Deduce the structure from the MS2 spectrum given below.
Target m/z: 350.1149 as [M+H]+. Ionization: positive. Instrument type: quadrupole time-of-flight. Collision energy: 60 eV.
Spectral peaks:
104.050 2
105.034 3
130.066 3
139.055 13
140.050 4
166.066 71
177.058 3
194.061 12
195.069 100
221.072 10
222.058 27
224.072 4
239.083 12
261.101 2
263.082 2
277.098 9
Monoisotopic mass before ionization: 349.1063. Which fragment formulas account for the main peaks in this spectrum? 239.083 C14H11N2O2+, 222.058 C14H8NO2+, 195.069 C13H9NO+, 194.061 C13H8NO+, 166.066 C12H8N+. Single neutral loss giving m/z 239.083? C5H5NO2. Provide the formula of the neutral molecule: C19H15N3O4. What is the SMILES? O=C1CCC(NC(=O)c2ccc3nc(-c4ccccc4)oc3c2)C(=O)N1.
